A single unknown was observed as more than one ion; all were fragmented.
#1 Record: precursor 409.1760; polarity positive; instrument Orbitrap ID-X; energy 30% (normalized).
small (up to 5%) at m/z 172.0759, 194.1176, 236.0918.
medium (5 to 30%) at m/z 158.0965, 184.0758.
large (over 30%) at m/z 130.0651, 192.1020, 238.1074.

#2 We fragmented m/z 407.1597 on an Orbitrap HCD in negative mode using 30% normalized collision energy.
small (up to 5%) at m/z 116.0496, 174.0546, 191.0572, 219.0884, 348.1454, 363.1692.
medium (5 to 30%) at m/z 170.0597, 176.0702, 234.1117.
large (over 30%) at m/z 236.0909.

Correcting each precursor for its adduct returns 408.1687 from 409.1760 as [M+H]+, 408.1670 from 407.1597 as [M-H]-.
Question: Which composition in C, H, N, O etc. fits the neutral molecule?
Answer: C23H24N2O5
Question: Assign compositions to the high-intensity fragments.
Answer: from the [M+H]+ precursor, 238.1074 C12H16NO4+; 194.1176 C11H16NO2+; 192.1020 C11H14NO2+; 184.0758 C12H10NO+; 130.0651 C9H8N+
Question: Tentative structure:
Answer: COc1cc2c(cc1OC)CN(C(=O)CCc1c[nH]c3ccccc13)C(C(=O)O)C2
